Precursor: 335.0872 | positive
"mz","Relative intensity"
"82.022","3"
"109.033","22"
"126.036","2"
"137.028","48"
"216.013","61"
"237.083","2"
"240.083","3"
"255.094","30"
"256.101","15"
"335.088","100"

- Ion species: [M+H]+
- Candidate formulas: C16H15FN2O3S (+3.5 ppm), C14H17F3N2S2 (+4.2 ppm), C10H15ClF4N4O2 (-6.1 ppm), C14H23O3PS2 (-8.1 ppm); 98 CHNOPSFCl formulas within 10 ppm
- What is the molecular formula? C16H15FN2O3S
- Determine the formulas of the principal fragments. 256.101 C15H13FN2O+, 240.083 C15H11FNO+, 216.013 C8H7FNO3S+
- what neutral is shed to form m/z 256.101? CH3O2S
- Note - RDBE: 10
- What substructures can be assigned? amide, aniline nitrogen, sulfonamide, benzene ring, aryl fluoride
- Structure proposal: O=C(c1ccc(F)c(NS(C)(=O)=O)c1)N1CCc2ccccc21
- Name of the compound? N-[5-(2,3-dihydro-1H-indole-1-carbonyl)-2-fluorophenyl]methanesulfonamide
- Instrument: Bruker timsTOF Pro 2
- CE: 20/40/60 eV combined
- CCS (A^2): 175.6
